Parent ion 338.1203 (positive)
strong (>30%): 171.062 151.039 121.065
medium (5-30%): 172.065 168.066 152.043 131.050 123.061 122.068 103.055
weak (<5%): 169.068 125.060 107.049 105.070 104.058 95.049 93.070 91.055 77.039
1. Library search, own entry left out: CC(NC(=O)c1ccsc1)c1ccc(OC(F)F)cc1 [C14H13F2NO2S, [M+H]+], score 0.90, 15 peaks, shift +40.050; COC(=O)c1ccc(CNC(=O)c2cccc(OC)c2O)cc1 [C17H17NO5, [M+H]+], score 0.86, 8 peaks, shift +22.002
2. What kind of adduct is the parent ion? [M+H]+
3. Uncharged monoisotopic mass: 337.1126
4. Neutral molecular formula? C17H17F2NO4
5. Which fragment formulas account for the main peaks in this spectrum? 171.062 C9H9F2O+, 168.066 C8H10NO3+, 151.039 C8H7O3+, 121.065 C8H9O+, 103.055 C8H7+
6. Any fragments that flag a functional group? 91.055 = benzyl/tropylium; 77.039 = phenyl
7. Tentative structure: COc1ccc(C(=O)NC(C)c2ccc(OC(F)F)cc2)c(O)c1
8. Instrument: Bruker timsTOF Pro 2
9. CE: 40 eV
10. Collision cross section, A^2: 179.4
